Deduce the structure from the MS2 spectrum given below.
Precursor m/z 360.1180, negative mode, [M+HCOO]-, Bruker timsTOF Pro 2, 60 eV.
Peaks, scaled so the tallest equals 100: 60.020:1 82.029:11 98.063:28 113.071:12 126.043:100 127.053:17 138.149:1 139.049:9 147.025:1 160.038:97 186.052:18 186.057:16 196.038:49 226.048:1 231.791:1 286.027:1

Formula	C14H16F3N3O2
Smiles	CCNC(=O)NC1CCN(c2ccc(C(F)(F)F)cc2)C1=O
Name	3-ethyl-1-{2-oxo-1-[4-(trifluoromethyl)phenyl]pyrrolidin-3-yl}urea
